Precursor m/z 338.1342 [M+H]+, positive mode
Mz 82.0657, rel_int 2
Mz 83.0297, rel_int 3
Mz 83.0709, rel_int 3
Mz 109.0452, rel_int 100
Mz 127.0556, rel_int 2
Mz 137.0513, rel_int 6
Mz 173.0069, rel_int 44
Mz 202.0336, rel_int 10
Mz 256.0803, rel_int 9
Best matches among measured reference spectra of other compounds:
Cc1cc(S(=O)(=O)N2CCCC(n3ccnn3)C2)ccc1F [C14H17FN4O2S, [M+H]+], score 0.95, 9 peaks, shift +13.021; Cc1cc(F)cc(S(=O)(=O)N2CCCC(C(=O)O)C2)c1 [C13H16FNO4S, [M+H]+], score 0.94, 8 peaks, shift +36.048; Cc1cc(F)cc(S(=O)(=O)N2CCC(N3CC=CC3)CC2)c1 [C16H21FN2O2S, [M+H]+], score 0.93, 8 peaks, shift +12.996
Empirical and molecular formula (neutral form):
C16H20FN3O2S
Which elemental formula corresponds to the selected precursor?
C16H21FN3O2S+
Q: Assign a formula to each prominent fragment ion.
256.0803 C12H15FNO2S+; 202.0336 C8H9FNO2S+; 173.0069 C7H6FO2S+; 109.0452 C7H6F+
Do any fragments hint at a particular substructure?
109.0452 = fluorobenzyl
2D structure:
Cc1cc(F)cc(S(=O)(=O)N2CCCC(n3cc(C)cn3)C2)c1
What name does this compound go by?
1-(3-fluoro-5-methylbenzenesulfonyl)-3-(4-methyl-1H-pyrazol-1-yl)piperidine
Which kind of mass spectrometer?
Bruker timsTOF Pro 2
Collision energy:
40 eV
CCS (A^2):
176.8
